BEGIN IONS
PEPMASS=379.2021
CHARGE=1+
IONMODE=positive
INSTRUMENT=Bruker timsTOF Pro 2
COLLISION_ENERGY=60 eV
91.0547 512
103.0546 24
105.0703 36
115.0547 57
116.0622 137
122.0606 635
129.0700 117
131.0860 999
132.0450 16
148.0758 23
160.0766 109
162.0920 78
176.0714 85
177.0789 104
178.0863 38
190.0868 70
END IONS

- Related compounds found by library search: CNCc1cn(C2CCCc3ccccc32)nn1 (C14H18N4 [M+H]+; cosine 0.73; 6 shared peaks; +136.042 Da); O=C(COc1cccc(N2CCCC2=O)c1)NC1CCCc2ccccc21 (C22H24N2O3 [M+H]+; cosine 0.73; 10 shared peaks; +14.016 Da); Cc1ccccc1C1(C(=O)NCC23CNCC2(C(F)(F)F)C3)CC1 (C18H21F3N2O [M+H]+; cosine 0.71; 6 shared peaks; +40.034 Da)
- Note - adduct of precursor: [M+H]+
- What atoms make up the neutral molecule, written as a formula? C23H26N2O3
- Structurally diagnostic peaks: 91.0547 = benzyl/tropylium
- Write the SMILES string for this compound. CN(C(=O)COc1ccc(N2CCCC2=O)cc1)C1CCCc2ccccc21
